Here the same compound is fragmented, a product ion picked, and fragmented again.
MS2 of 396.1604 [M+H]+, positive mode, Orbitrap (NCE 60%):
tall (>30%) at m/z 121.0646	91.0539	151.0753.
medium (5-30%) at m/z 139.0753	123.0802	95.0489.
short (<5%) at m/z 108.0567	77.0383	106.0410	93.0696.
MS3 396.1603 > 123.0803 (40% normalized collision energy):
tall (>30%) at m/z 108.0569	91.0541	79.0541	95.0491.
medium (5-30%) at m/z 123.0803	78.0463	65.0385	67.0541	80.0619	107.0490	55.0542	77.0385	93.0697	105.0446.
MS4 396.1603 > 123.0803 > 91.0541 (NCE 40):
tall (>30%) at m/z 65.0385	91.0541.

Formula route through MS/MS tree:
C23H23FNO4+ -(C15H12FNO3)-> C8H11O+ -(CH4O)-> C7H7+
Give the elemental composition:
C23H22FNO4
Which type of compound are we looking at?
Benzenoids > Benzene and substituted derivatives > Diphenylethers
Annotation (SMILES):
COc1ccc(OC)c(CN(C(C)=O)c2cc(F)ccc2Oc2ccccc2)c1
